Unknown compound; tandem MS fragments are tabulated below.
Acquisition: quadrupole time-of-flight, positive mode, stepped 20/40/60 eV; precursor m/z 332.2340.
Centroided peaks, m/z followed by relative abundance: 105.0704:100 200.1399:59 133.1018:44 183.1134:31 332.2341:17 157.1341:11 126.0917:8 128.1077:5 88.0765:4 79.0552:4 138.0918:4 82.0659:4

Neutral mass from [M+H]+: 332.2340 - 1.0073 = 331.2267 Da.
For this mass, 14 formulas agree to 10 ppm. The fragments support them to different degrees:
C19H29N3O2 +2.3 ppm, 99%
C12H26FN9O +6.9 ppm, 66%
C24H29N -9.9 ppm, 54%
Top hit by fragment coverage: C19H29N3O2 [+2.3 ppm, RDBE 7]
Which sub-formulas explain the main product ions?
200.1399 C9H18N3O2+, loss of C10H12
183.1134 C9H15N2O2+, loss of C10H15N
157.1341 C8H17N2O+, loss of C11H13NO
133.1018 C10H13+, loss of C9H17N3O2
128.1077 C7H14NO+, loss of C12H16N2O
126.0917 C7H12NO+, loss of C12H18N2O
105.0704 C8H9+, loss of C11H21N3O2
Assigned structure CCC(NC(=O)N1CCC2OCCN(C)C2C1)c1ccc(C)cc1; molecular formula C19H29N3O2.
